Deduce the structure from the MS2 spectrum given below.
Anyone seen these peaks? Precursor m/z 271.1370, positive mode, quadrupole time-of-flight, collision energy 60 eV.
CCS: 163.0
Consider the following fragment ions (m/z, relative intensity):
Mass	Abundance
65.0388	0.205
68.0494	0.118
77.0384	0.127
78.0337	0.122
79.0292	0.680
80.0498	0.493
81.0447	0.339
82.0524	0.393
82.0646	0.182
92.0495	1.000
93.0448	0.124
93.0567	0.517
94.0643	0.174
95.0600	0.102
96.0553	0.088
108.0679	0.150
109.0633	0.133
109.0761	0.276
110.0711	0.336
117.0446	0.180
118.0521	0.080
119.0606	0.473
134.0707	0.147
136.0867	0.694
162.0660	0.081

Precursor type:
[M+H]+
Give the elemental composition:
C12H16F2N4O
Which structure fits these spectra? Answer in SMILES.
CC(NC(=O)Nc1ccc(C2CC2)nn1)C(C)(F)F
